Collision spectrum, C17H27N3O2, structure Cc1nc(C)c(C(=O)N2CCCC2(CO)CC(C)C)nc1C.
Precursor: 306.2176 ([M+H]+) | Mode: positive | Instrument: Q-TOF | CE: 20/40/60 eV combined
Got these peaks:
[80.050,14]  [81.071,2]  [121.077,32]  [123.092,20]  [140.144,24]  [149.073,11]  [178.099,4]  [288.208,16]  [306.219,100]
Collision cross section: 177.2
